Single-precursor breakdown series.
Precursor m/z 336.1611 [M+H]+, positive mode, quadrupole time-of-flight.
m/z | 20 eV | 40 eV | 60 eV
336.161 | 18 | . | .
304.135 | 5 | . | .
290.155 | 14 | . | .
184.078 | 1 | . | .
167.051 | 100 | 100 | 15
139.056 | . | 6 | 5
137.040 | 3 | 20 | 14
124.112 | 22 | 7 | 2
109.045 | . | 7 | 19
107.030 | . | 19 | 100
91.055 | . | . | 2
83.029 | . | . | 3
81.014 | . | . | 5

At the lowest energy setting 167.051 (C9H8FO2+) is the base peak; at the highest, 107.030 (C7H4F+) is.
Formula	C18H22FNO4
Smiles	COCc1cc(C(=O)N2C(C(=O)O)CC3CCCCC32)ccc1F
